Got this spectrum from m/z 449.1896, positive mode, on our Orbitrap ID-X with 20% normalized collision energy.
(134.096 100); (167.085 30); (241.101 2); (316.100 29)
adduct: [M+H]+
formula: C26H28N2O3S
precursor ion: C26H29N2O3S+
fragments: 316.100 C17H18NO3S+; 167.085 C13H11+; 134.096 C9H12N+
groups: amide, sulfonamide, benzene ring
smiles: O=C(CC(c1ccccc1)c1ccccc1)NCCS(=O)(=O)N1CCc2ccccc2C1
